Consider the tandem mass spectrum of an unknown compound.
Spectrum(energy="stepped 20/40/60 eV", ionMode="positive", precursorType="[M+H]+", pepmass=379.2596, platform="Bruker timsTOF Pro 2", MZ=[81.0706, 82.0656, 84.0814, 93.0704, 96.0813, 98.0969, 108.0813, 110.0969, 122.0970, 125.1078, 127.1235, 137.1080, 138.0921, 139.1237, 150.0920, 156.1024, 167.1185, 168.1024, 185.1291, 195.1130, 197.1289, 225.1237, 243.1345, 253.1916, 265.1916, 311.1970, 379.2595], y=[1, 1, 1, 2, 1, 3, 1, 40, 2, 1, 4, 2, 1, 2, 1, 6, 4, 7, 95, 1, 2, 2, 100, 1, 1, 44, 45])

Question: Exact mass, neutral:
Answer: 378.2519
Question: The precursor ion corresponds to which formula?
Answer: C21H35N2O4+
Question: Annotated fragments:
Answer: 311.1970 C16H27N2O4+, 243.1345 C11H19N2O4+, 185.1291 C9H17N2O2+, 168.1024 C9H14NO2+, 110.0969 C7H12N+
Question: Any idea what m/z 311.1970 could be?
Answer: C16H27N2O4+
Question: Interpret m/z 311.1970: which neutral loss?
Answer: C5H8
Question: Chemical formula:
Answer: C21H34N2O4
Question: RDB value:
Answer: 6
Question: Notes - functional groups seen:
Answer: amide, piperidine, pyrrolidine
Question: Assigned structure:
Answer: O=C(COC1CCCC1)N1CC2CCCN(C(=O)COC3CCCC3)C2C1
